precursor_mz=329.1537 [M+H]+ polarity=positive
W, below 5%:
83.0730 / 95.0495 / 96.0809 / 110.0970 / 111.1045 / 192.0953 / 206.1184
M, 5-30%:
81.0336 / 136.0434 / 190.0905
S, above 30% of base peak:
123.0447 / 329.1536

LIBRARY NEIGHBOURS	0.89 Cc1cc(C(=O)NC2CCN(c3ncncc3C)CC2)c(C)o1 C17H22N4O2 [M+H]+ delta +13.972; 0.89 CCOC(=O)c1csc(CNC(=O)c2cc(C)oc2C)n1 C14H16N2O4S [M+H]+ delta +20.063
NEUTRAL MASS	328.1457
CANDIDATE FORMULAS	C15H24N2O4S (+2.3 ppm), C12H23ClF2N4O2 (-4.1 ppm), C12H22F2N2O6 (+5.6 ppm); 50 CHNOPSFCl formulas within 10 ppm
FORMULA	C15H24N2O4S
FRAGMENTS	206.1184 C12H16NO2+, 190.0905 C8H16NO2S+, 136.0434 C4H10NO2S+, 123.0447 C7H7O2+, 81.0336 C5H5O+
GROUPS	amide, sulfone, tertiary amine, piperidine, furan
SMILES	Cc1cc(C(=O)NC2CCN(CCS(C)(=O)=O)CC2)c(C)o1
INSTRUMENT	Bruker timsTOF Pro 2
COLLISION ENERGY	20/40/60 eV combined
CCS	176.6
